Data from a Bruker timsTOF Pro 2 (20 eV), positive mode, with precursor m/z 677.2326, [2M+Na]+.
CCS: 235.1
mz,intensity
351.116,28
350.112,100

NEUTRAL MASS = 327.1219
FORMULA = C17H17N3O4
PRECURSOR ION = C34H34N6NaO8+
